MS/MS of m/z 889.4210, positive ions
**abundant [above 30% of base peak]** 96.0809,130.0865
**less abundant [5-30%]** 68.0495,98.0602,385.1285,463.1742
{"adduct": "[M+H]+", "formula": "C49H54F2N8O6", "rdbe": "26", "name": "Ledipasvir", "smiles": "COC(=O)NC(C(=O)N1CC2(CC2)CC1c1ncc(-c2ccc3c(c2)C(F)(F)c2cc(-c4ccc5nc(C6C7CCC(C7)N6C(=O)C(NC(=O)OC)C(C)C)[nH]c5c4)ccc2-3)[nH]1)C(C)C", "instrument": "Orbitrap ID-X", "collision_energy": "NCE 60"}
